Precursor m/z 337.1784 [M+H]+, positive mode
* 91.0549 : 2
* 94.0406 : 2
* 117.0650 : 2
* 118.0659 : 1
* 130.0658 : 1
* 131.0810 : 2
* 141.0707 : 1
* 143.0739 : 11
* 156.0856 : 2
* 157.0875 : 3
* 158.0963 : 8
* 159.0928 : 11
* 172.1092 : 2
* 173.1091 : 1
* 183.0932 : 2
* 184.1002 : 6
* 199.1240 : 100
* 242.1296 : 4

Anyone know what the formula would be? C18H20N6O
2D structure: Cc1cc(C)nn1-c1ccc(C(C)NC(=O)c2nccnc2N)cc1
Instrument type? Bruker timsTOF Pro 2
Energy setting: 40 eV
